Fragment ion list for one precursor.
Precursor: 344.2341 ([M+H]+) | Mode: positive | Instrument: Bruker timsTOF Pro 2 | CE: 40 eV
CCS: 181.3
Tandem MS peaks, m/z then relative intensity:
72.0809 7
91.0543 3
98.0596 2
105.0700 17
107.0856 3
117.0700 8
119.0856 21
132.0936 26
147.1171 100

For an [M+H]+ ion, the uncharged species has mass 344.2341 - 1.0073 = 343.2268 Da.
Formula: C20H29N3O2, +2.5 ppm, RDBE 8 (one of 20 candidates at 10 ppm).
How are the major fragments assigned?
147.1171 C11H15+, loss of C9H15N3O2
132.0936 C10H12+, loss of C10H18N3O2
119.0856 C9H11+, loss of C11H19N3O2
117.0700 C9H9+, loss of C11H21N3O2
91.0543 C7H7+, loss of C13H23N3O2; benzyl/tropylium
72.0809 C4H10N+, loss of C16H20N2O2
Each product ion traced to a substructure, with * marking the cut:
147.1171 *Cc1ccc(C(C)(C)C)cc1
132.0936 *c1ccc(C(C)(C)C)cc1
91.0543 *Cc1ccc(*)cc1
72.0809 *CN(*)C1CC1
Conclusion: 1-[(4-tert-butylphenyl)methyl]-3-[(1-cyclopropyl-5-oxopyrrolidin-3-yl)methyl]urea, C20H29N3O2, N(CC1CC(=O)N(C2CC2)C1)C(=O)NCc1ccc(C(C)(C)C)cc1.
